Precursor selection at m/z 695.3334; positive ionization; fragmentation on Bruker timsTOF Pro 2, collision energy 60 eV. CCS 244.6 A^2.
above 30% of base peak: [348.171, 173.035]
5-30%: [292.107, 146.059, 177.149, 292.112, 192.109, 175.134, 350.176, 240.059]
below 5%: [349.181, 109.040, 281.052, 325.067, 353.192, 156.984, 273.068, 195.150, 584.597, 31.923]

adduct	[2M+H]+
formula	C21H21N3O2
rdbe	13
name	4-(5-tert-butyl-2,3-dihydro-1H-indole-1-carbonyl)-1,2-dihydrophthalazin-1-one
smiles	CC(C)(C)c1ccc2c(c1)CCN2C(=O)c1n[nH]c(=O)c2ccccc12
